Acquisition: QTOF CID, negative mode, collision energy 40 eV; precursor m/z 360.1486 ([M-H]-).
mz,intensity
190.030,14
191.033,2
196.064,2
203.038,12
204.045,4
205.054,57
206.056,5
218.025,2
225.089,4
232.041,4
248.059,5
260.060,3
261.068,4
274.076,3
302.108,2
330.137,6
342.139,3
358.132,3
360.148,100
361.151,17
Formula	C19H24ClN3O2
Smiles	CCc1[nH]c(-c2ccc(Cl)cc2)nc1C(=O)N1CCC(CO)CC1C
Name	[(2S,4S)-1-[2-(4-chlorophenyl)-5-ethyl-1H-imidazole-4-carbonyl]-2-methylpiperidin-4-yl]methanol
